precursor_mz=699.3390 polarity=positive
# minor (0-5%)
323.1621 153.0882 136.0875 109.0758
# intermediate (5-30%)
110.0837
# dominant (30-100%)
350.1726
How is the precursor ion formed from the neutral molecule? [2M+H]+
What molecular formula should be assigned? C18H19N7O
The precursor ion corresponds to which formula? C36H39N14O2+
Fragment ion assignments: 350.1726 C18H20N7O+, 110.0837 C6H10N2+, 109.0758 C6H9N2+
functional_groups: amide; benzene ring; imidazole; pyrazole
Proposed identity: 3-(1-methyl-1H-imidazol-5-yl)-N-{6-methyl-4-phenyl-1H,6H-[1,2]diazolo[3,4-c]pyrazol-3-yl}propanamide
SMILES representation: Cn1cncc1CCC(=O)Nc1n[nH]c2c1c(-c1ccccc1)nn2C
Instrument: Bruker timsTOF Pro 2
Energy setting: stepped 20/40/60 eV
Collision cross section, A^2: 243.7
